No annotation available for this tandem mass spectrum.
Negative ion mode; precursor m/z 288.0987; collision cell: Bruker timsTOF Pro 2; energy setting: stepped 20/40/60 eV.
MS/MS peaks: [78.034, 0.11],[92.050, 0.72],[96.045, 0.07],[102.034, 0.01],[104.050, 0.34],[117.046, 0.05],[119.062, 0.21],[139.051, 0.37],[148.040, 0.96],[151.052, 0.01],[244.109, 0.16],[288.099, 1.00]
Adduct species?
[M-H]-
What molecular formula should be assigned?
C14H15N3O4
Report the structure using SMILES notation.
C(Cc1ccncc1)(NC(=O)c1c(C)noc1C)C(=O)O
Structure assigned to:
2-[(3,5-dimethyl-1,2-oxazol-4-yl)formamido]-3-(pyridin-4-yl)propanoic acid
